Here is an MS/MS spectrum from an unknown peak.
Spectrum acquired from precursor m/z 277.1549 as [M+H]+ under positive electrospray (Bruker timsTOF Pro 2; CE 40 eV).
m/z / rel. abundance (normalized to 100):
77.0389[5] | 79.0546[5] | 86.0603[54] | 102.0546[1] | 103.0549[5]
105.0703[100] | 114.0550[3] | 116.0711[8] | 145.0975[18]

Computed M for [M+H]+: 277.1549 - 1.0073 = 276.1476
With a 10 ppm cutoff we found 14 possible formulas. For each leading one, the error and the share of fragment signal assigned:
C15H20N2O3 +0.8 ppm, 100%
C8H20N8OS -1.6 ppm, 83%
C9H21N6O2P +4.6 ppm, 98%
C8H17FN8O2 +6.4 ppm, 98%
The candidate C15H20N2O3 wins on explained fragment intensity; error +0.8 ppm, RDBE 7.
Diagnostic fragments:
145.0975 C6H13N2O2+, loss of C9H8O
116.0711 C5H10NO2+, loss of C10H11NO
114.0550 C5H8NO2+, loss of C10H13NO
105.0703 C8H9+, loss of C7H12N2O3
103.0549 C8H7+, loss of C7H14N2O3
86.0603 C4H8NO+, loss of C11H13NO2
79.0546 C6H7+, loss of C9H14N2O3
77.0389 C6H5+, loss of C9H16N2O3; phenyl
Conclusion: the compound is CNC(=O)C1CN(C(=O)Cc2cccc(C)c2)CCO1, formula C15H20N2O3.
